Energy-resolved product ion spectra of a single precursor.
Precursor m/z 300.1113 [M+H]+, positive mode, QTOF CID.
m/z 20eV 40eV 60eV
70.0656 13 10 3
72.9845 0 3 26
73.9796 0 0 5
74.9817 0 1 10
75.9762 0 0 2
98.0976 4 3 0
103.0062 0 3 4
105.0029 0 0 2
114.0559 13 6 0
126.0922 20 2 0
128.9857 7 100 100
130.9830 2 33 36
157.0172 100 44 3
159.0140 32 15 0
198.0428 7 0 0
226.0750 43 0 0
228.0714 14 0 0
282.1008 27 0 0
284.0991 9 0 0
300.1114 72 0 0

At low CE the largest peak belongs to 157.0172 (C6H6ClN2O+); by high CE, 128.9857 (C4H2ClN2O+) is largest.
- Annotated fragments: 282.1008 C13H17ClN3O2+; 226.0750 C10H13ClN3O+; 157.0172 C6H6ClN2O+; 128.9857 C4H2ClN2O+; 126.0922 C7H12NO+; 114.0559 C5H8NO2+; 70.0656 C4H8N+
- what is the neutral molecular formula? C13H18ClN3O3
- Structure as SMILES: CCn1ncc(Cl)c1C(=O)N(CC(C)C(=O)O)C1CC1
